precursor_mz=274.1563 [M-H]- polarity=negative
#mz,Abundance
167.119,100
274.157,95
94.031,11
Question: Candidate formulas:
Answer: C15H21N3O2 (+0.7 ppm), C8H21N9S (-1.8 ppm), C13H26NO3P (-5.3 ppm), C10H21F4N3O (+5.5 ppm), C14H26ClNO2 (-5.9 ppm); 9 CHNOPSFCl formulas within 10 ppm
Question: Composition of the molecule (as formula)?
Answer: C15H21N3O2
Question: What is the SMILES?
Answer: O=C(NCc1ccc[nH]c1=O)C12CCCCC1NCC2
Question: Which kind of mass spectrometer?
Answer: Bruker timsTOF Pro 2
Question: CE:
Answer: stepped 20/40/60 eV
Question: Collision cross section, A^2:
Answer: 168.3
